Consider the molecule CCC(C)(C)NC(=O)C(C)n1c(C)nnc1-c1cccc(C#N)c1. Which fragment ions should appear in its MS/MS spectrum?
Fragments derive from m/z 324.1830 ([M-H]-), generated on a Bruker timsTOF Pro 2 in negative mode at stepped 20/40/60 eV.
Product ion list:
strong (>30%): 183.0679 [C10H7N4-]
medium (5-30%): 127.0307 140.0382 [C9H4N2-] 211.0991 [C12H11N4-] 324.1838 [C18H22N5O-]
weak (<5%): 114.0359 139.0301 [C9H3N2-] 196.0755
CCS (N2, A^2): 186.1
